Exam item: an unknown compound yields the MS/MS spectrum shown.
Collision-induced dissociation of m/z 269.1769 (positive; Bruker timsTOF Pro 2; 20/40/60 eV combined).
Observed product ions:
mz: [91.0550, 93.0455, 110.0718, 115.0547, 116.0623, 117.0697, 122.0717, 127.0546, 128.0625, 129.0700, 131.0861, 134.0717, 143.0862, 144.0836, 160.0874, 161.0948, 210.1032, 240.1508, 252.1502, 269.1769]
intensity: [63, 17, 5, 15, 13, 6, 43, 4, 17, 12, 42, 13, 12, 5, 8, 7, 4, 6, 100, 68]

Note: [M+H]+ assumed; M = 269.1769 - 1.0073 = 268.1696 Da.
Filtering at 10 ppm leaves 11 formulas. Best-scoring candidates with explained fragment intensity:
C13H21FN4O -1.2 ppm, 85%
C16H20N4 +3.1 ppm, 99%
C8H24N6O2S +5.5 ppm, 29%
C13H24N4S -9.5 ppm, 53%
Best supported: C16H20N4, mass error +3.1 ppm, RDBE 9.
Main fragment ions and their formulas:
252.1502 C16H18N3+, loss of ammonia (H3N)
134.0717 C7H8N3+, loss of C9H13N
131.0861 C10H11+, loss of C6H10N4
128.0625 C10H8+, loss of C6H13N4
122.0717 C6H8N3+, loss of C10H13N
116.0623 C9H8+, loss of C7H13N4
115.0547 C9H7+, loss of C7H14N4
93.0455 C5H5N2+, loss of C11H16N2
91.0550 C7H7+, loss of C9H14N4; benzyl/tropylium
For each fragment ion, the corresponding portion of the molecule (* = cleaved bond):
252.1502 *CC1CN(c2nccnc2C)CC1c1ccccc1
134.0717 *CN(C*)c1nccnc1C
93.0455 *c1nccnc1C
91.0550 *C(*)c1ccccc1
Answer: C16H20N4, Cc1nccnc1N1CC(CN)C(c2ccccc2)C1
